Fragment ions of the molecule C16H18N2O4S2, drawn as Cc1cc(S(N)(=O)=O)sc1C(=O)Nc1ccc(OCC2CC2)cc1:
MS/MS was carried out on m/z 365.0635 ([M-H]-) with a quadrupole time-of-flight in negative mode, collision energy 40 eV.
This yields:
103.981;19,175.984;100 C5H6NO2S2-,175.990;13
CCS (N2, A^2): 199.5
